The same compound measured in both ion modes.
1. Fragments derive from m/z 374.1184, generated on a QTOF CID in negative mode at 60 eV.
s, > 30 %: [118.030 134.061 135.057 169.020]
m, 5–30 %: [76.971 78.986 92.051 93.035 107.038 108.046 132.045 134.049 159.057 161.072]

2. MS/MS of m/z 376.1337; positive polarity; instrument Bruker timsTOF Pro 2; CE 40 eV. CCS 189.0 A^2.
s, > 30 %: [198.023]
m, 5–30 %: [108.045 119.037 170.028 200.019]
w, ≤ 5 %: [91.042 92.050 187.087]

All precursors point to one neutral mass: 375.1257 from 374.1184 as [M-H]-; 375.1264 from 376.1337 as [M+H]+.
Question: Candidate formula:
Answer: C18H21N3O4S
Question: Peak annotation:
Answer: from the [M+H]+ precursor, 198.023 C8H8NO3S+, 170.028 C7H8NO2S+, 119.037 C7H5NO+, 108.045 C6H6NO+, 91.042 C6H5N+
Question: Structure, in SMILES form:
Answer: CS(=O)(=O)Nc1cccc(C(=O)N2CCN(c3ccccc3O)CC2)c1
